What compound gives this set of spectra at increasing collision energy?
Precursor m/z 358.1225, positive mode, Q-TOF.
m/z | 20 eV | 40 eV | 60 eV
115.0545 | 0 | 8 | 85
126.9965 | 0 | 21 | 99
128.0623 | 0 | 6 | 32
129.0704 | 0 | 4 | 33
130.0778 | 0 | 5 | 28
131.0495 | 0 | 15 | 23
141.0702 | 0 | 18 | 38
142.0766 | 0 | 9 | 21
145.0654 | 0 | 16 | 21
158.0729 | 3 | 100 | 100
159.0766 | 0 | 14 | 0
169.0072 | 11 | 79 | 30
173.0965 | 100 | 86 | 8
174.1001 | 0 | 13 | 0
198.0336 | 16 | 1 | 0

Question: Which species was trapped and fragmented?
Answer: [M+H]+
Question: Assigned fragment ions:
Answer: 173.0965 C12H13O+, 169.0072 C6H5N2O2S+, 145.0654 C10H9O+, 142.0766 C11H10+, 141.0702 C11H9+, 131.0495 C9H7O+, 130.0778 C10H10+, 129.0704 C10H9+
Question: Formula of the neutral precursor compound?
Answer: C18H19N3O3S
Question: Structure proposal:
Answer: COc1ccc(C2=CCN(C(=O)c3csc(NC(C)=O)n3)CC2)cc1
